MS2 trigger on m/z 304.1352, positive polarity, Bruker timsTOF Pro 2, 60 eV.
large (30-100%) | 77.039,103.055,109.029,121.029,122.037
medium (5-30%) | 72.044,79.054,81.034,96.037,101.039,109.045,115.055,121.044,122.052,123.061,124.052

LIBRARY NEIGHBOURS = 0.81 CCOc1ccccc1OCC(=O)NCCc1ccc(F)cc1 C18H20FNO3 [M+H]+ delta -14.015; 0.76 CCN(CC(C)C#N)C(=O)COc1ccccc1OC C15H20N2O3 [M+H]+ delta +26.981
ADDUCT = [M+H]+
NEUTRAL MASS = 303.1271
FORMULA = C17H18FNO3
PRECURSOR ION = C17H19FNO3+
FRAGMENTS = 122.037 C7H6O2+, 121.029 C7H5O2+, 77.039 C6H5+
SMILES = COc1ccccc1OCC(=O)NCCc1ccc(F)cc1
